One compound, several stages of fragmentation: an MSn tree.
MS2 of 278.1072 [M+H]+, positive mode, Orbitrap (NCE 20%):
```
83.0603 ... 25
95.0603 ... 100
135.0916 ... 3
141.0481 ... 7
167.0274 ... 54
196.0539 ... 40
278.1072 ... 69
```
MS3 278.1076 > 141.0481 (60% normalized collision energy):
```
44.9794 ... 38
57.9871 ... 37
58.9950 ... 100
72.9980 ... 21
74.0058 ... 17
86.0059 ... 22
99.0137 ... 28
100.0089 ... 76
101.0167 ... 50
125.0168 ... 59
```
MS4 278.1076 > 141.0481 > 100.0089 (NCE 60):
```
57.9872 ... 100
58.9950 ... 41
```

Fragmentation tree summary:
C12H16N5OS+ -(C6H7N3O)-> C6H9N2S+ -(C3H5)-> C3H4N2S+
Deduce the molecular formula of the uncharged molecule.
C12H15N5OS
Propose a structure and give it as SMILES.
Cn1nccc1CNC(=O)c1cnc(NC2CC2)s1
